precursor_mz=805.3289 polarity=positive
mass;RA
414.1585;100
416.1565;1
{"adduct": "[2M+Na]+", "formula": "C23H22FN3O2", "fragments": "414.1585 C23H22FN3NaO2+", "instrument": "Bruker timsTOF Pro 2", "collision_energy": "20/40/60 eV combined", "ccs": "276.0"}
